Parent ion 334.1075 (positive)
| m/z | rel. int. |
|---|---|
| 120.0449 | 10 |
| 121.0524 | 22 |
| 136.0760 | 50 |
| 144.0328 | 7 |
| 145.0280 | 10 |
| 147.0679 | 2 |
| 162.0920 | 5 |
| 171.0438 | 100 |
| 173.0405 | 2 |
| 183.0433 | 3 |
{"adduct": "[M+H]+", "candidate_formulas": "C11H17FN5O4P (0.0 ppm), C15H16ClN5O2 (+2.9 ppm), C13H17F6NS (+4.9 ppm), C10H18F3N3O4S (+9.6 ppm); 74 CHNOPSFCl formulas within 10 ppm", "formula": "C15H16ClN5O2", "fragments": "183.0433 C7H8ClN4+, 171.0438 C11H7O2+, 162.0920 C10H12NO+, 145.0280 C9H5O2+, 136.0760 C8H10NO+, 120.0449 C7H6NO+", "groups": "lactam, methoxy, benzene ring, pyrimidine, aryl chloride", "smiles": "COc1ccccc1N1CCC(Nc2ncnc(N)c2Cl)C1=O", "instrument": "Bruker timsTOF Pro 2", "collision_energy": "40 eV", "ccs": "184.2"}
